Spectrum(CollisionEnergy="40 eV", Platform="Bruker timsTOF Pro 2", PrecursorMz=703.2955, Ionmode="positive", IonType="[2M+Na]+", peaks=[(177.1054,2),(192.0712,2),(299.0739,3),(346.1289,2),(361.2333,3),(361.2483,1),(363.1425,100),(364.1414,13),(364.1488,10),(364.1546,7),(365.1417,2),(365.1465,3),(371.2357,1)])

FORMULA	C18H20N4O3
FRAGMENTS	363.1425 C18H20N4NaO3+
GROUPS	amide; urea; benzene ring
SMILES	NC(=O)NC(CC(=O)NC(C(N)=O)c1ccccc1)c1ccccc1
